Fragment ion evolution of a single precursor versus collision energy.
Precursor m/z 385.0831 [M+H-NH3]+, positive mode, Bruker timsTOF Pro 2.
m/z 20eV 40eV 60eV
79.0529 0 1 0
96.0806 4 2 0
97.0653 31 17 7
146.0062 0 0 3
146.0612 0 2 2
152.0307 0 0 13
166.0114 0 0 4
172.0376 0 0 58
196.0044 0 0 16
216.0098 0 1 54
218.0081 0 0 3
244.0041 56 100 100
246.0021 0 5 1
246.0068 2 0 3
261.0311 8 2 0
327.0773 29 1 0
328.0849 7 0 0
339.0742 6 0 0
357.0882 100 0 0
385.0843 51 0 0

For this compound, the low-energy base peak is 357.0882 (C16H16F3N2O2S+) and the high-energy base peak is 244.0041 (C10H5F3NOS+).
1. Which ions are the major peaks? 357.0882 C16H16F3N2O2S+, 327.0773 C15H14F3N2OS+, 244.0041 C10H5F3NOS+, 97.0653 C6H9O+
2. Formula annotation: C17H18F3N3O3S
3. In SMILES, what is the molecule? Cc1c(C(=O)NCC2(C(N)=O)CCOCC2)sc2nc(C(F)(F)F)ccc12
